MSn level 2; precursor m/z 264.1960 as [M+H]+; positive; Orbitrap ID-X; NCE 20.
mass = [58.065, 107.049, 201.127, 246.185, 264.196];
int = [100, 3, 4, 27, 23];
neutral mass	263.1885
formula	C16H25NO2
precursor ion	C16H26NO2+
fragments	246.185 C16H24NO+, 201.127 C14H17O+, 58.065 C3H8N+
rdbe	5
smiles	c1cc(O)ccc1C(CN(C)C)C1(O)CCCCC1
name	Desvenlafaxine
